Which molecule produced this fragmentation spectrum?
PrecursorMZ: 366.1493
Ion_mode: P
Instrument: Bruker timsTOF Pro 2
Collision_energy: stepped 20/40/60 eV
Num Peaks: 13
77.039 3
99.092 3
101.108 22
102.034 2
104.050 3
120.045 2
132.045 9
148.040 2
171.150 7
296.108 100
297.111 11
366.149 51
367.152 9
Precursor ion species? [M+H]+
Monoisotopic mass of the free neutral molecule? 365.1409
Precursor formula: C17H24N3O4S+
Note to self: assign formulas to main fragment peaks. 296.108 C13H18N3O3S+, 132.045 C8H6NO+, 101.108 C5H13N2+
Interpret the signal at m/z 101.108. C5H13N2+
What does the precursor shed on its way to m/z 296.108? C4H6O
Diagnostic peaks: 77.039 = phenyl
Formula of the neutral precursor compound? C17H23N3O4S
RDBE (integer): 8
Structural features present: amide, sulfonamide, benzene ring
Elucidated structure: CC(C)C(=O)N1CCCN(S(=O)(=O)Cc2noc3ccccc23)CC1
